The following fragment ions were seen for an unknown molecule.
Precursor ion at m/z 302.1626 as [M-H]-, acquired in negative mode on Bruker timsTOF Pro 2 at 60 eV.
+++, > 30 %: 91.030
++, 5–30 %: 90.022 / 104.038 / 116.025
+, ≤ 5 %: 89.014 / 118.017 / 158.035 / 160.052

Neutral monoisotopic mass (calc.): 303.1695
State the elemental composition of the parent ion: C15H20N5O2-
What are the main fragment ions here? 116.025 C6H2N3-; 91.030 C5H3N2-; 90.022 C5H2N2-
m/z 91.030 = C5H3N2-
What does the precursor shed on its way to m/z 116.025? C9H18N2O2
Neutral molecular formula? C15H21N5O2
IHD? 8
Structural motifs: amide; nitrile; urea; piperazine
Enter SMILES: CN(C)C(=O)N1CCN(C(=O)c2cc(C#N)c[nH]2)C(C)(C)C1
